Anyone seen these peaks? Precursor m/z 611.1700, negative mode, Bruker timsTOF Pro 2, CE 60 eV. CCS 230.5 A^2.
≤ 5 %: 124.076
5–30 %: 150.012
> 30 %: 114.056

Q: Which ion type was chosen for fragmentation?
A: [2M-H]-
Q: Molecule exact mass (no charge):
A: 306.0884
Q: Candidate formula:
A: C14H15ClN4O2
Q: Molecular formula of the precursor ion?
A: C28H29Cl2N8O4-
Q: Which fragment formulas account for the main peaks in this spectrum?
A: 114.056 C5H8NO2-
Q: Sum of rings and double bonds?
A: 9
Q: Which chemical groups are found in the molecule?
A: carboxylic acid, tertiary amine, benzene ring, pyrrolidine, aryl chloride
Q: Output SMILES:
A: O=C(O)C1CCCN1Cc1cn(-c2ccc(Cl)cc2)nn1
